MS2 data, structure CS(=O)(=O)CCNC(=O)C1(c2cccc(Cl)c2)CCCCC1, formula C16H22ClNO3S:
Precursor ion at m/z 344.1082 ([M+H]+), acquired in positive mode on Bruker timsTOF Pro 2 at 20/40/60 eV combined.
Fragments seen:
Ion m/z:
81.070; 89.039; 115.054; 116.062; 124.043; 125.016; 151.031; 193.079; 344.108
Relative intensity:
9; 4; 3; 3; 22; 100; 7; 67; 5
CCS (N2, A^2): 178.9
